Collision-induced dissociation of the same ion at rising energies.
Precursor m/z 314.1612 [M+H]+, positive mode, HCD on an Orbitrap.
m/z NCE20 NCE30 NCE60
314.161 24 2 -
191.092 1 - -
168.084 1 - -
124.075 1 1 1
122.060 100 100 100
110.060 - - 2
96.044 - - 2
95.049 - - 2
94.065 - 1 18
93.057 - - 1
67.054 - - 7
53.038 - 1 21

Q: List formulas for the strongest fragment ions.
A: 122.060 C7H8NO+; 94.065 C6H8N+; 53.038 C4H5+
Q: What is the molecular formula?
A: C16H19N5O2
Q: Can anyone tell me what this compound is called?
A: N-{1-[(6-METHOXYPYRIDIN-3-YL)METHYL]PYRROLIDIN-3-YL}PYRAZINE-2-CARBOXAMIDE
Q: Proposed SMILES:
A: COc1ccc(CN2CCC(NC(=O)c3cnccn3)C2)cn1
